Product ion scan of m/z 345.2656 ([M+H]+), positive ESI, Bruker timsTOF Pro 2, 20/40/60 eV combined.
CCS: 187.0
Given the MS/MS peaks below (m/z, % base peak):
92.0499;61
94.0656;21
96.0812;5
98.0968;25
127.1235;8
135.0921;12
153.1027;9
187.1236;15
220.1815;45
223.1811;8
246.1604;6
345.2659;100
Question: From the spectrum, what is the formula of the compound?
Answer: C20H32N4O
Question: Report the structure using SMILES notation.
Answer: CN(Cc1cccnc1)CC1CCCN(C(=O)NCC2CCCC2)C1
